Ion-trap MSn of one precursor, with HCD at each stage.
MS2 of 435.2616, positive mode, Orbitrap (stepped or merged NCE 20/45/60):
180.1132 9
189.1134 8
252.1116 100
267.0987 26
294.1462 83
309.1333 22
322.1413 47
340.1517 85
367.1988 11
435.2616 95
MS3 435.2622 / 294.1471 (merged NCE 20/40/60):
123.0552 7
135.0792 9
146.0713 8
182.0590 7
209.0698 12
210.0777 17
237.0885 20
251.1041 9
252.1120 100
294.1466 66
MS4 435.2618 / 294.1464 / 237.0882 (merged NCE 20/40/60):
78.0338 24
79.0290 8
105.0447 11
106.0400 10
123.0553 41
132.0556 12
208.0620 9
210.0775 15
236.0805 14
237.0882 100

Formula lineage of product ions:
C23H31N8O+, minus C8H15NO gives C15H16N7+, minus C3H7N gives C12H9N6+
ADDUCT	[M+H]+
FORMULA	C23H30N8O
SMILES	CN(C)C(=O)c1cc2cnc(Nc3ccc(N4CCNCC4)cn3)nc2n1C1CCCC1
NAME	Ribociclib
